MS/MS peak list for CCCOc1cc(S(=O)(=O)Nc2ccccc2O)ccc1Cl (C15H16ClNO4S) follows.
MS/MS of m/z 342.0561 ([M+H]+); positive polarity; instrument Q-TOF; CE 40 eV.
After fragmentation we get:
80.050(0.07) [C5H6N+] 99.000(0.18) [C5H4Cl+] 108.045(0.06) [C6H6NO+] 109.053(1.00) [C6H7NO+] 126.995(0.26) [C6H4ClO+] 142.990(0.14) 155.001(0.08) 190.957(0.09) [C6H4ClO3S+]
CCS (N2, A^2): 182.2
